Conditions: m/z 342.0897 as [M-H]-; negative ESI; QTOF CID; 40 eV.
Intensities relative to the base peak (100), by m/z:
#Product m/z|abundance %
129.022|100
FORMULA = C14H19Cl2N5O
PRECURSOR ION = C14H18Cl2N5O-
FRAGMENTS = 129.022 C5H6ClN2-
RDBE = 7
GROUPS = amide; pyrazole; aryl chloride
SMILES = Cc1nn(CCNC(=O)Cn2nc(C)c(Cl)c2C)c(C)c1Cl
